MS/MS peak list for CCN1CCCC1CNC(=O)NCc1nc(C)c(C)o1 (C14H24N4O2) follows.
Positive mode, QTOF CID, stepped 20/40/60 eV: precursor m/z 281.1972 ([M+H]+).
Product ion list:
<mz>82.066</mz><i>3</i> <C5H8N+>
<mz>84.081</mz><i>18</i> <C5H10N+>
<mz>110.060</mz><i>32</i> <C6H8NO+>
<mz>112.112</mz><i>46</i> <C7H14N+>
<mz>127.087</mz><i>18</i> <C6H11N2O+>
<mz>129.139</mz><i>24</i> <C7H17N2+>
<mz>153.066</mz><i>5</i> <C7H9N2O2+>
<mz>155.118</mz><i>100</i> <C8H15N2O+>
<mz>281.197</mz><i>36</i> <C14H25N4O2+>
